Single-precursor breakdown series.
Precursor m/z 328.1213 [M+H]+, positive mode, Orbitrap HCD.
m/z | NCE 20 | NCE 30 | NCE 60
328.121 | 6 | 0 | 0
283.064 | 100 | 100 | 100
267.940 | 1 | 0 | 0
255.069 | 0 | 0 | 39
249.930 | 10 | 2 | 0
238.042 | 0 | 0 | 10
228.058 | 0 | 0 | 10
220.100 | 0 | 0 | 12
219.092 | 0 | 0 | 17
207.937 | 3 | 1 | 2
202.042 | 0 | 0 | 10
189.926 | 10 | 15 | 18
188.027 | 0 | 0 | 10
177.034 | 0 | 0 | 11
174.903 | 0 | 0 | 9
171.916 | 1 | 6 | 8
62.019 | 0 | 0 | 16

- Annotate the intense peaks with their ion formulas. 283.064 C16H12ClN2O+, 255.069 C15H12ClN2+, 238.042 C15H9ClN+, 220.100 C15H12N2+, 219.092 C15H11N2+
- Neutral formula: C18H18ClN3O
- Chemotaxonomic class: Organoheterocyclic compounds > Quinolines and derivatives > Aminoquinolines and derivatives
- Tentative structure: c1cc(O)c(CNCC)cc1Nc1ccnc2cc(Cl)ccc12
- Name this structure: desethylamodiaquine
